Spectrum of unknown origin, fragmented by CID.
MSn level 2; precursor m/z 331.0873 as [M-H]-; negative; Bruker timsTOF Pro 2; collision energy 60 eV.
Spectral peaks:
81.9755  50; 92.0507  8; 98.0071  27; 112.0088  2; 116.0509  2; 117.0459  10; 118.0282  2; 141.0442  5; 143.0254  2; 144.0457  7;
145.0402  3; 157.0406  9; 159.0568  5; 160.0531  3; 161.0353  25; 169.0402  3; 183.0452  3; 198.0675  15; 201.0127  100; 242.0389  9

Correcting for [M-H]-, the parent compound comes out at 331.0873 + 1.0073 = 332.0946 Da.
Exam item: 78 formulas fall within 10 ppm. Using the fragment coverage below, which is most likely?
C15H16N4O3S +0.8 ppm, 100%
C14H18ClFN2O4 +2.0 ppm, 94%
C13H18FN2O5P +2.5 ppm, 80%
C10H11F3N8O2 -3.4 ppm, 83%
C9H17N8O2PS +3.9 ppm, 100%
Candidate C15H16N4O3S preferred (+0.8 ppm, RDBE 10); candidates such as C9H17N8O2PS achieve the same coverage only with more heteroatom kinds.
Key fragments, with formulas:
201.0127 C10H5N2OS-, loss of C5H10N2O2
161.0353 C8H5N2O2-, loss of C7H10N2OS
117.0459 C7H5N2-, loss of C8H10N2O3S
98.0071 C4H4NS-, loss of C11H11N3O3
81.9755 C3NS-, loss of C12H15N3O3
Final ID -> Cc1nc(C(=O)Nc2ccccc2C(=O)NCCC(N)=O)cs1 | C15H16N4O3S
